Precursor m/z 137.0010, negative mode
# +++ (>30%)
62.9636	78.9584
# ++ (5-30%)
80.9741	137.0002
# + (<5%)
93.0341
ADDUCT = [M-H]-
NEUTRAL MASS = 138.0082
FORMULA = C3H7O4P
PRECURSOR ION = C3H6O4P-
FRAGMENTS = 80.9741 H2O3P-, 78.9584 O3P-, 62.9636 O2P-
CLASS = Organic phosphonic acids
SMILES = O=P(O)(O)C1OC1C
NAME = Fosfomycin
REPORTED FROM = Streptomyces wedmorensis, Streptomyces fradiae, among others
INSTRUMENT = Orbitrap ID-X
COLLISION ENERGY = 30% (normalized)
